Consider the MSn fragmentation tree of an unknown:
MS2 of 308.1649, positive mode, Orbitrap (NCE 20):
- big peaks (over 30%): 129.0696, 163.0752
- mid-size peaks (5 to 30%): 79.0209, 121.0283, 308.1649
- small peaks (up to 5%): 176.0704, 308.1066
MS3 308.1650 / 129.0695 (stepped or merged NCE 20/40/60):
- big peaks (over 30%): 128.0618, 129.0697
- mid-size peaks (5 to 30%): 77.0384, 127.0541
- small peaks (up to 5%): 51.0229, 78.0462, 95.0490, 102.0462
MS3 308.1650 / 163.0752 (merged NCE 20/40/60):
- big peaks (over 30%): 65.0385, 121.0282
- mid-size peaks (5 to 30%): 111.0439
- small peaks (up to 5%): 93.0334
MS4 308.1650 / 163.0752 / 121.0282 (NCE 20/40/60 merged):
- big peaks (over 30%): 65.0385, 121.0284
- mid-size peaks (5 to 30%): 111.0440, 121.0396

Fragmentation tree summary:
C20H22NO2+, minus C10H13NO2 gives C10H9+
C20H22NO2+, minus C10H11N gives C10H11O2+, minus C3H6 gives C7H5O2+
ADDUCT: [M+H-H2O]+
FORMULA: C20H23NO3
SMILES: CC(C)Oc1ccc(C(=O)NCC2(O)Cc3ccccc3C2)cc1
